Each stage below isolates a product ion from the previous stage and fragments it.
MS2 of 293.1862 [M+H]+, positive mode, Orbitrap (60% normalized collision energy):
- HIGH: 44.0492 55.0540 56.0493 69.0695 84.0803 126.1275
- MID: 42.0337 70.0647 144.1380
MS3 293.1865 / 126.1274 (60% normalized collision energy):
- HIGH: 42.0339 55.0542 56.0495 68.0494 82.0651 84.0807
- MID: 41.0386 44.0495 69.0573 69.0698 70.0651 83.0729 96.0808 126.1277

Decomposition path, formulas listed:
C16H25N2O3+, minus C8H9NO3 gives C8H16N+
Identify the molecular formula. C16H24N2O3
Report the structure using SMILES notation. CCC1(CO)CCN(C(=O)Nc2cccc(OC)c2)CC1
